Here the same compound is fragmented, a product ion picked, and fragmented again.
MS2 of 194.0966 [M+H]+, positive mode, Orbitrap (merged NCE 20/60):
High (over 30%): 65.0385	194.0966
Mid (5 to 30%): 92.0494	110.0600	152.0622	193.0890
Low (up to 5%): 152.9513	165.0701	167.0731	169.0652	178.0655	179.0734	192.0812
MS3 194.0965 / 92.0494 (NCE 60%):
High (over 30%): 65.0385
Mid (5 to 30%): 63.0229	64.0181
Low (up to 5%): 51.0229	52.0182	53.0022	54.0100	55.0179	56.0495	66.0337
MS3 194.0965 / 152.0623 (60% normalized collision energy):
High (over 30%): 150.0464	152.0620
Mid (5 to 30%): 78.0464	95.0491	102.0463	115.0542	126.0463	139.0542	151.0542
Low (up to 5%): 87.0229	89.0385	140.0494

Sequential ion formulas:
C14H12N+, minus C8H6 gives C6H6N+
C14H12N+, minus C2H4N gives C12H8+
- What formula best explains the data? C14H11N
- Best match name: MPEP
- Structural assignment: Cc1cccc(C#Cc2ccccc2)n1
